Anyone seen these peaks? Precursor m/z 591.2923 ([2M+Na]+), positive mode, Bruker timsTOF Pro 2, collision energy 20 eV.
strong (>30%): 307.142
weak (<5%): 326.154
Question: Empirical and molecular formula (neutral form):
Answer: C17H20N2O2
Question: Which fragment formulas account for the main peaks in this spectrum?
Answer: 307.142 C17H20N2NaO2+
